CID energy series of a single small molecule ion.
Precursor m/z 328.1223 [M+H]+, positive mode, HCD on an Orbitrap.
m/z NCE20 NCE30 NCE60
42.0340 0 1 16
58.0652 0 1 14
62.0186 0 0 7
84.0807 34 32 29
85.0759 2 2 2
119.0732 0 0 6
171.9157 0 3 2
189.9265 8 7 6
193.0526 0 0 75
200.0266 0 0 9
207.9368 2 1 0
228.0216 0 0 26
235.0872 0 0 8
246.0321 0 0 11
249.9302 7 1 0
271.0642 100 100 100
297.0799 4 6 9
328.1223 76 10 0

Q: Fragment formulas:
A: 271.0642 C15H12ClN2O+, 228.0216 C13H7ClNO+, 193.0526 C10H10ClN2+, 84.0807 C5H10N+, 58.0652 C3H8N+, 42.0340 C2H4N+
Q: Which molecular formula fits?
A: C18H18ClN3O
Q: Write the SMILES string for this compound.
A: CN1CCN(C2=Nc3ccccc3Oc3ccc(Cl)cc32)CC1
Q: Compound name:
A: loxapine
